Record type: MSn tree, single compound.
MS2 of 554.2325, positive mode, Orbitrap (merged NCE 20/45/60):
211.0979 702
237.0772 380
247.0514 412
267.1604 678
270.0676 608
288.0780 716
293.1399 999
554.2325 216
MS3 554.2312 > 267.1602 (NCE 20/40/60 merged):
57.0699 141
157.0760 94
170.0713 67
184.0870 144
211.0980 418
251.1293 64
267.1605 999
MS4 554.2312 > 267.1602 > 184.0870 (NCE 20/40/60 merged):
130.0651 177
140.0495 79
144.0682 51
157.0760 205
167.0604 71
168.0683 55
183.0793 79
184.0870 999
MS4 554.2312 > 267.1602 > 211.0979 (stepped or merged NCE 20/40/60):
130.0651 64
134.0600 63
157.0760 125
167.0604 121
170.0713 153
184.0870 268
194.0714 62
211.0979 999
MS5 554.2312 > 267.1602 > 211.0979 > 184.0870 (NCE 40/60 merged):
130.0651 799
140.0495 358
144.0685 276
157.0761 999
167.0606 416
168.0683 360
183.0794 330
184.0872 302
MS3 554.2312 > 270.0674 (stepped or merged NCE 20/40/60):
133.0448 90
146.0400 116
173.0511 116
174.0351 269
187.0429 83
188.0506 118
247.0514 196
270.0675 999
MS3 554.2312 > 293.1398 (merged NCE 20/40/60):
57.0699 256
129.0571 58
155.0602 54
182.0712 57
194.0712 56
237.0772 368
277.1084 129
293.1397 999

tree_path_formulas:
C30H29FN7O3+ -(C14H10FN3O3)-> C16H19N4+ -(C4H8)-> C12H11N4+ -(CHN)-> C11H10N3+
C30H29FN7O3+ -(C16H20N4O)-> C14H9FN3O2+
C30H29FN7O3+ -(C13H12FN3O2)-> C17H17N4O+
ADDUCT: [M+H]+
FORMULA: C30H28FN7O3
SMILES: CNC(=O)c1cc(Oc2ccc(NC(=O)Nc3cc(C(C)(C)C)nn3-c3ccc4ncccc4c3)c(F)c2)ccn1
NAME: Rebastinib
